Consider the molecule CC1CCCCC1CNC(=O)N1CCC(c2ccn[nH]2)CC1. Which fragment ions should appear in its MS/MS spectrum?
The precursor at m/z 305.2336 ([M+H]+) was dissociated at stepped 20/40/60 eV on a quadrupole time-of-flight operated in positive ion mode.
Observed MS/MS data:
>30%: 135.092 [C8H11N2+], 152.119 [C8H14N3+], 178.098 [C9H12N3O+], 305.234 [C17H29N4O+]
5-30%: 81.046 [C4H5N2+], 95.061 [C5H7N2+], 107.062 [C6H7N2+], 150.103 [C8H12N3+]
<5%: 80.051 [C5H6N+], 93.058 [C6H7N+], 108.081 [C7H10N+], 109.077 [C6H9N2+], 121.077 [C7H9N2+], 123.092 [C7H11N2+], 128.144 [C8H18N+], 133.077 [C8H9N2+]
Collision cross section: 176.4
